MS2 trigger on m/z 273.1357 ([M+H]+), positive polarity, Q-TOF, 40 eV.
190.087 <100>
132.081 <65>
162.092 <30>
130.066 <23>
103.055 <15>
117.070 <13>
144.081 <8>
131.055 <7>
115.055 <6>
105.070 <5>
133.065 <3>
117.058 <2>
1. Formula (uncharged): C14H16N4O2
2. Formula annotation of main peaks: 190.087 C11H12NO2+, 162.092 C10H12NO+, 144.081 C10H10N+, 132.081 C9H10N+, 130.066 C9H8N+, 117.070 C9H9+, 115.055 C9H7+, 103.055 C8H7+
3. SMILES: Cn1cnnc1CN1Cc2ccccc2C(C(=O)O)C1
